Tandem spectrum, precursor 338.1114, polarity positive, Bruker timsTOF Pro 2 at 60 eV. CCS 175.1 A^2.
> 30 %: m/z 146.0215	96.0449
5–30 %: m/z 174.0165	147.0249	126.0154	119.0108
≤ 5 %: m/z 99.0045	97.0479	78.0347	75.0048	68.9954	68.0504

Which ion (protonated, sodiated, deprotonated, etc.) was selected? [M+H]+. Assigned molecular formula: C16H14F3N3O2. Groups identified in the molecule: amide, pyridine, pyrrolidine, trifluoromethyl. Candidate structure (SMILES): O=C(c1ccncc1C(F)(F)F)N1CCC(Oc2ccncc2)C1.
